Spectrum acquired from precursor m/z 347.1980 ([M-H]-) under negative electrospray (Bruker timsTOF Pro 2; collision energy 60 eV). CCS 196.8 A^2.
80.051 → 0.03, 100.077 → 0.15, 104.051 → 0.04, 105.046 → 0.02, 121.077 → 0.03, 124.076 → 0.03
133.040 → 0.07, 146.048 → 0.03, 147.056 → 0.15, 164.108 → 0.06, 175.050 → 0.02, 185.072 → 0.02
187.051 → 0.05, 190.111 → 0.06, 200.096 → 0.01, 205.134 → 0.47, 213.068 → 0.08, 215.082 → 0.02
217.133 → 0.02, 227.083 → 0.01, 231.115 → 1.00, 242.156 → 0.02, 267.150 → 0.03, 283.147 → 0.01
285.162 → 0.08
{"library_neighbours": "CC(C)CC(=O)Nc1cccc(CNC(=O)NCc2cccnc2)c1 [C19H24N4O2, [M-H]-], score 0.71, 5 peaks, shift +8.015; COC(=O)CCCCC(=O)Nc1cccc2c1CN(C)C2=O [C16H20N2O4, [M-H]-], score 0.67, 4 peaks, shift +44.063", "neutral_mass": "348.2049", "candidate_formulas": "C12H28N8O2S (-0.9 ppm), C19H28N2O4 (+1.1 ppm), C20H24N6 (-2.8 ppm); 29 CHNOPSFCl formulas within 10 ppm", "formula": "C19H28N2O4", "precursor_ion": "C19H27N2O4-", "fragments": "231.115 C13H15N2O2-; 205.134 C12H17N2O-; 100.077 C5H10NO-", "smiles": "c1c(NC(=O)C(C)(C)C)ccc(C)c1NC(=O)C1(OC)CCOCC1", "name": "N-[5-(2,2-dimethylpropanamido)-2-methylphenyl]-4-methoxyoxane-4-carboxamide"}
